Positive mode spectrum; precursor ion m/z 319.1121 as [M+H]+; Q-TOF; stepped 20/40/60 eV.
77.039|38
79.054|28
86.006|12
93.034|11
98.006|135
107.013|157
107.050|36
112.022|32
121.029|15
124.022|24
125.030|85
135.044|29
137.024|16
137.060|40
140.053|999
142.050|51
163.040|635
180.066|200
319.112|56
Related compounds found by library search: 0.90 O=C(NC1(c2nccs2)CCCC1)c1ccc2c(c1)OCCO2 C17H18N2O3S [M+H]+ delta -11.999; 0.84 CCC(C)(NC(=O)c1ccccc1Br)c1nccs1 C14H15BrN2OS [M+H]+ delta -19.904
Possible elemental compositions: C16H16ClFN4 (+0.2 ppm), C16H18N2O3S (+3.2 ppm), C8H22N4O5S2 (+5.2 ppm), C9H21ClFN4O3P (+7.7 ppm), C12H22Cl2F2N2O (-9.1 ppm); 65 CHNOPSFCl formulas within 10 ppm
Determine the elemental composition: C16H18N2O3S
Can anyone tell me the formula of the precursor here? C16H19N2O3S+
MS2 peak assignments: 180.066 C9H10NO3+; 163.040 C9H7O3+; 140.053 C7H10NS+
Any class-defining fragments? 77.039 = phenyl
What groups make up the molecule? amide, benzene ring, thiazole
Please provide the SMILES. CCC(C)(NC(=O)c1cccc2c1OCCO2)c1nccs1
